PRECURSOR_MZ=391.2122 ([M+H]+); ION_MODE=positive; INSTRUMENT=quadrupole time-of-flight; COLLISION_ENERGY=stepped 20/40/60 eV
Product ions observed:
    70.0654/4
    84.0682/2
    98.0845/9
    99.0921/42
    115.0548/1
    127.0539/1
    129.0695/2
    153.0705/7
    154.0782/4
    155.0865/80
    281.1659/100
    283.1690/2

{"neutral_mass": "390.2056", "fragments": "281.1659 C18H21N2O+; 155.0865 C12H11+; 153.0705 C12H9+; 99.0921 C5H11N2+; 98.0845 C5H10N2+", "formula": "C23H26N4O2", "rdbe": "13", "smiles": "CC(C(=O)N1CCN(C)C(c2nc(C3CC3)no2)C1)c1ccc2ccccc2c1"}
